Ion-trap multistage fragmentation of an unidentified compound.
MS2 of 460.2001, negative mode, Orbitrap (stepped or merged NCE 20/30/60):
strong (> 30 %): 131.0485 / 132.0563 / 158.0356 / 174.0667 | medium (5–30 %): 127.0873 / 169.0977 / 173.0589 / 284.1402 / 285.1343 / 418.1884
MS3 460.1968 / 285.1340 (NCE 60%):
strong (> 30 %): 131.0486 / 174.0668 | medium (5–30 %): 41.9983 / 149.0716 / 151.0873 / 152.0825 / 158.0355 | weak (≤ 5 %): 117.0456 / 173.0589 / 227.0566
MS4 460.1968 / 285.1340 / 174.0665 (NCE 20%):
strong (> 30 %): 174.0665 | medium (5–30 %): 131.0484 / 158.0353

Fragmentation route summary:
C25H26N5O4-, minus C10H9NO2 gives C15H17N4O2-, minus C6H9NO gives C9H8N3O-
So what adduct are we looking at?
[M-H]-
Formula:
C25H27N5O4
What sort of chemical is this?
Oxadiazoles
Give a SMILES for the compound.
N1(C(=O)Cc2ccc(NC(C)=O)cc2)CCCC(c2nc(-c3ccc(NC(C)=O)cc3)no2)C1
What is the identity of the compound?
N-[4-(5-{1-[2-(4-ACETAMIDOPHENYL)ACETYL]PIPERIDIN-3-YL}-1,2,4-OXADIAZOL-3-YL)PHENYL]ACETAMIDE
